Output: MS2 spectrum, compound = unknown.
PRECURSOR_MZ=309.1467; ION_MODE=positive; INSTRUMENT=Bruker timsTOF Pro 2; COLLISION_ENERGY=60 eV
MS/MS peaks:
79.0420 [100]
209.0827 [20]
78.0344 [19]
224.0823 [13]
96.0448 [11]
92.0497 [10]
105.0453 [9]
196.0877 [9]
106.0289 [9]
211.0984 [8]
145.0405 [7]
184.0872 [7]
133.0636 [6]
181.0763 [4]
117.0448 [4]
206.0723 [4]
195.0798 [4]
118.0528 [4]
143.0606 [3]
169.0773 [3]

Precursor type [M+H]+; M(neutral) = 309.1467 - 1.0073 = 308.1394 Da.
Searched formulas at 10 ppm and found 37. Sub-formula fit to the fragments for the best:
C16H16N6O +2.8 ppm, 100%
C11H16F4N6 +7.0 ppm, 86%
C15H20N2O5 +7.1 ppm, 86%
C16H16N6O was retained as the molecular formula: +2.8 ppm, RDBE 12, best fragment agreement.
Taking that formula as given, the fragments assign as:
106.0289 C6H4NO+, loss of C10H13N5
105.0453 C6H5N2+, loss of C10H12N4O
92.0497 C6H6N+, loss of C10H11N5O
79.0420 C5H5N+, loss of C11H12N5O
78.0344 C5H4N+, loss of C11H13N5O
Likely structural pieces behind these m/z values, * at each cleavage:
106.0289 *C(=O)c1ccncc1
92.0497 *Nc1ccccc1*
79.0420 *c1ccncc1
78.0344 *c1ccncc1
Final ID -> CC(C)n1nnnc1-c1ccccc1NC(=O)c1ccncc1 | C16H16N6O
